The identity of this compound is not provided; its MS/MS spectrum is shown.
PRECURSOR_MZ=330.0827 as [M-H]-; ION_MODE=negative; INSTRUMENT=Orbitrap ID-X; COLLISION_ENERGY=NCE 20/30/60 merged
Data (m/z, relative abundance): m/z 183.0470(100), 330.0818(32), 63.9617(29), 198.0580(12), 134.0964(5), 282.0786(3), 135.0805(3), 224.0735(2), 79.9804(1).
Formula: C14H21NO4S2
Smiles: CSCCC(NS(=O)(=O)c1ccc(C(C)C)cc1)C(=O)O
